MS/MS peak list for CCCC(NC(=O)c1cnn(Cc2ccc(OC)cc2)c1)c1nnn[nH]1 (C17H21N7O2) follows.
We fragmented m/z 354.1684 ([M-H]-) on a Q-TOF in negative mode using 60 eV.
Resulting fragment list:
above 30% of base peak	95.0625
5-30%	67.0299	120.0444
below 5%	187.0849	275.0861
